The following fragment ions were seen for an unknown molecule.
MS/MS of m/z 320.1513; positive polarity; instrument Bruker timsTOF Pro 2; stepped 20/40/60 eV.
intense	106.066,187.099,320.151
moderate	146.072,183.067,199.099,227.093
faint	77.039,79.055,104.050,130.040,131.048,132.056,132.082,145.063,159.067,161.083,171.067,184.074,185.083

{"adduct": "[M+H]+", "precursor_ion": "C18H18N5O+", "fragments": "227.093 C12H11N4O+, 199.099 C11H11N4+, 187.099 C10H11N4+, 183.067 C10H7N4+, 161.083 C8H9N4+, 132.082 C9H10N+, 106.066 C7H8N+, 77.039 C6H5+", "formula": "C18H17N5O", "groups": "lactam, aniline nitrogen, benzene ring, pyridine", "smiles": "n1ccnc2ccc(N(C)C3CCN(c4ccccc4)C3=O)nc12"}
